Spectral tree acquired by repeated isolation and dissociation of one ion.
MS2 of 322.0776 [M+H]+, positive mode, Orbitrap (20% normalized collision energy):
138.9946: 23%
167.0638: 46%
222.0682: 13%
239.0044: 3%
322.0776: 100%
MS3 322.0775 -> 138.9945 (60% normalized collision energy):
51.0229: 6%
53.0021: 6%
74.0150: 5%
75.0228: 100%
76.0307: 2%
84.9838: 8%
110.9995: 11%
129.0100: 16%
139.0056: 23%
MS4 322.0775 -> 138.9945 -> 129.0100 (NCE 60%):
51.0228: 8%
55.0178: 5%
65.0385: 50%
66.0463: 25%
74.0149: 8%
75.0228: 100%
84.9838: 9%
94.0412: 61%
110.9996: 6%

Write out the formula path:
C15H17ClN3OS+ -(C8H13N3S)-> C7H4ClO+
{"formula": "C15H16ClN3OS", "smiles": "Cc1nnc(C2CCCN(C(=O)c3ccc(Cl)cc3)C2)s1"}
